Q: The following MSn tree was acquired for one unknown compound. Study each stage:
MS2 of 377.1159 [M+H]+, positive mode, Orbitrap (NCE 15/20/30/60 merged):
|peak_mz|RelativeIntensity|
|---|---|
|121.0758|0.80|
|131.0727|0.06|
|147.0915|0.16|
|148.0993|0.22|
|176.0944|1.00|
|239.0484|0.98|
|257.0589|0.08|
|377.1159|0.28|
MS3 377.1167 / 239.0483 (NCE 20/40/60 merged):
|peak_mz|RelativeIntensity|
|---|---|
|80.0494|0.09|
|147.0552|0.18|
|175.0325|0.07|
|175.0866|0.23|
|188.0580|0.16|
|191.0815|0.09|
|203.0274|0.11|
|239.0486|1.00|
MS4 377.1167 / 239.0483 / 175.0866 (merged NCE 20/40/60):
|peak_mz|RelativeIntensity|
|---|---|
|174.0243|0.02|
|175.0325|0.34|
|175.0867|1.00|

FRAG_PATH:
C18H21N2O5S+, minus C8H10O2 gives C10H11N2O3S+, minus O2S gives C10H11N2O+
Q: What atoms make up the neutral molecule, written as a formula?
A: C18H20N2O5S
Q: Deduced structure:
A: COc1ccc(OC)c(S(=O)(=O)Nc2cccc(N3CCCC3=O)c2)c1
